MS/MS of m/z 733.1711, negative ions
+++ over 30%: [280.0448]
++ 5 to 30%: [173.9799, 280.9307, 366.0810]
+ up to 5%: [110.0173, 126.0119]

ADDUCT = [2M-H]-
FORMULA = C17H18FNO5S
SMILES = CN(c1ccccc1)S(=O)(=O)c1ccc(OCCCC(=O)O)c(F)c1
INSTRUMENT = Bruker timsTOF Pro 2
COLLISION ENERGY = 20/40/60 eV combined
CCS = 249.0
